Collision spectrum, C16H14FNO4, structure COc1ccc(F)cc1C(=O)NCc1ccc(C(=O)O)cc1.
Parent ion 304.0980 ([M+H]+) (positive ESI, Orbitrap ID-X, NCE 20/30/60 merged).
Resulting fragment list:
95.049;0.02
97.044;0.06
107.049;0.34
110.016;0.04
113.039;0.04
134.060;0.03
135.044;0.22
153.034;1.00
156.022;0.02
304.098;0.20
